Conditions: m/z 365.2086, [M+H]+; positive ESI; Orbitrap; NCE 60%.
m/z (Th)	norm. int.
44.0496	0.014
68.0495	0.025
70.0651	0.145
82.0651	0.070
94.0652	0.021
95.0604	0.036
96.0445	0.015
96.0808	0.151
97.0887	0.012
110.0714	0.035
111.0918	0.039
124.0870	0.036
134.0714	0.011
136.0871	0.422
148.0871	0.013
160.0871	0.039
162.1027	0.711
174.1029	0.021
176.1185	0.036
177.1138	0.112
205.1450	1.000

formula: C20H24N6O
fragments: 205.1450 C11H17N4+; 162.1027 C9H12N3+; 136.0871 C7H10N3+; 96.0808 C6H10N+; 70.0651 C4H8N+
rdbe: 12
smiles: c1ccc(-c2noc(CCN3CCCC(c4n[nH]c(C5CC5)n4)C3)n2)cc1
name: 3-(5-cyclopropyl-1H-1,2,4-triazol-3-yl)-1-[2-(3-phenyl-1,2,4-oxadiazol-5-yl)ethyl]piperidine
